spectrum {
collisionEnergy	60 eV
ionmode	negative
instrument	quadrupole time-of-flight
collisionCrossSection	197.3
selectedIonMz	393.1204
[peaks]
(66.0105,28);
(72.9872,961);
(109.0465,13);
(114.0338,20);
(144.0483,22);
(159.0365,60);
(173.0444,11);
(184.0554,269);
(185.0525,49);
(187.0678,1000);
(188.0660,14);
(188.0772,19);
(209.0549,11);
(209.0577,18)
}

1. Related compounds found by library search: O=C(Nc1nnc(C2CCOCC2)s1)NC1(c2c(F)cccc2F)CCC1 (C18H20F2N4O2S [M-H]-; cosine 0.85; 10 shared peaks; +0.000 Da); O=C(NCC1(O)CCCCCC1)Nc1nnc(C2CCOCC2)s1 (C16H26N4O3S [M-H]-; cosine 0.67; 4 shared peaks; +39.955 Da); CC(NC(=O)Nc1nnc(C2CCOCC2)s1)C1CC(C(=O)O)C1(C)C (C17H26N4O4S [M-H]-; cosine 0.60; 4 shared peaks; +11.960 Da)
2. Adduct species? [M-H]-
3. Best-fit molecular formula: C18H20F2N4O2S
4. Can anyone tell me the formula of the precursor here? C18H19F2N4O2S-
5. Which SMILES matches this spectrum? O=C(Nc1nnc(C2CCOCC2)s1)NC1(c2ccc(F)cc2F)CCC1
